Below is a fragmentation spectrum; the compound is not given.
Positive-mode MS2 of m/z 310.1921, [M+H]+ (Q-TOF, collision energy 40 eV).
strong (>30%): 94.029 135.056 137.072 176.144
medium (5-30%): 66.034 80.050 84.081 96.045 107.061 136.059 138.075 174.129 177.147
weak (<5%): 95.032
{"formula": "C19H23N3O", "groups": "amide; benzene ring; piperidine; pyrimidine", "smiles": "Cc1ccc(C2CCN(C(=O)c3cnc(C)nc3C)CC2)cc1"}
